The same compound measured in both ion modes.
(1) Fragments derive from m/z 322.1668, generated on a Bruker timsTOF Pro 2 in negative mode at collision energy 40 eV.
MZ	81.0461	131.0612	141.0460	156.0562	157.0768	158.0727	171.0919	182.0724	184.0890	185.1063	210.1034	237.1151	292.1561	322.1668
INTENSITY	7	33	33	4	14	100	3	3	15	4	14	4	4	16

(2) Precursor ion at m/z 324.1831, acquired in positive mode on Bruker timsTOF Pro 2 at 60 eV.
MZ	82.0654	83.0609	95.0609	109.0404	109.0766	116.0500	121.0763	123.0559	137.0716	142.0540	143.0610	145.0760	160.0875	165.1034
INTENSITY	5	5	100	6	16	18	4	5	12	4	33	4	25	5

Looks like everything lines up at 323.1741 from 322.1668 as [M-H]-, 323.1758 from 324.1831 as [M+H]+ neutral.
What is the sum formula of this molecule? C18H21N5O
Annotate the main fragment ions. from the [M-H]- precursor, 184.0890 C11H10N3-, 158.0727 C9H8N3-, 157.0768 C10H9N2-, 141.0460 C9H5N2-, 131.0612 C8H7N2-
Propose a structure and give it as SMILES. c1(NC2CCCOC2c2cnn(C)c2)ncnc2c(C)cccc12
